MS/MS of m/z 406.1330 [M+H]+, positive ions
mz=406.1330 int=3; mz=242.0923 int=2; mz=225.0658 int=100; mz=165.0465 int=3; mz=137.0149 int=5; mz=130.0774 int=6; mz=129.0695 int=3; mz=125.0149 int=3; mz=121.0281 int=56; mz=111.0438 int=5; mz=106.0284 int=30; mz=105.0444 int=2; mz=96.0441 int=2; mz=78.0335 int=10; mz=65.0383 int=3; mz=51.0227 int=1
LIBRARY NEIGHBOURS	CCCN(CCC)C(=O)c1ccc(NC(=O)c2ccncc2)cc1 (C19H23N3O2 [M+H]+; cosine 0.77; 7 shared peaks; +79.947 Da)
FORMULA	C23H20ClN3O2
DIAGNOSTIC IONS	125.0149 = chlorobenzyl
RDBE	15
SMILES	O=C(NCC1(c2ccc(Cl)cc2)CC1)c1ccc(NC(=O)c2ccncc2)cc1
INSTRUMENT	Orbitrap ID-X
COLLISION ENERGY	merged NCE 20/30/60
